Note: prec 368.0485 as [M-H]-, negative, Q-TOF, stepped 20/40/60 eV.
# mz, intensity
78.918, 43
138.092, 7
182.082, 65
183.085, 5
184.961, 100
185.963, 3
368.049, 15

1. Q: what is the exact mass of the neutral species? 369.0576
2. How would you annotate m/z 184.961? C7H6BrO-
3. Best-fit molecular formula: C16H20BrNO4
4. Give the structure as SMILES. Cc1ccc(OCCC(=O)N2CCC(C(=O)O)CC2)c(Br)c1
